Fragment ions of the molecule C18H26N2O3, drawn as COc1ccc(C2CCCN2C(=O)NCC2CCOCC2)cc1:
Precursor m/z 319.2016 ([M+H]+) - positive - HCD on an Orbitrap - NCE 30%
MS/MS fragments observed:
70.0648:100 99.0802:5 135.0436:13 161.0957:42 204.1016:23
